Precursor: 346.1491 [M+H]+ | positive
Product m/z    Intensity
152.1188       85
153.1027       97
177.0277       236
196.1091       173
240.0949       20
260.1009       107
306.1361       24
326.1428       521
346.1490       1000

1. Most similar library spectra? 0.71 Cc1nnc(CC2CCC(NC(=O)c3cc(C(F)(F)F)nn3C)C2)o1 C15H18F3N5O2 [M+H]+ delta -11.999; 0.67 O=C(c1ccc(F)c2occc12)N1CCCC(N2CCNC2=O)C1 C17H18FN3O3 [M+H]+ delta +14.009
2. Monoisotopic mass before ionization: 345.1413
3. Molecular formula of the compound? C14H18F3N5O2
4. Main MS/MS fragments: 326.1428 C14H18F2N5O2+, 260.1009 C11H13F3N3O+, 196.1091 C9H14N3O2+, 177.0277 C6H4F3N2O+, 153.1027 C8H13N2O+, 152.1188 C8H14N3+
5. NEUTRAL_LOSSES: FH (hydrogen fluoride) to 326.1428
6. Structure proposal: Cn1cc(C(=O)N2CCCC(N3CCNC3=O)C2)c(C(F)(F)F)n1
7. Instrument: Bruker timsTOF Pro 2
8. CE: 20 eV
9. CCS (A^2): 169.4
